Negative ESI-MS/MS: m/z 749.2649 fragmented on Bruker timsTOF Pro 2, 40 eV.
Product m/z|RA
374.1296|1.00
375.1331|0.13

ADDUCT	[2M-H]-
NEUTRAL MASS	375.1365
FORMULA	C17H21N5O3S
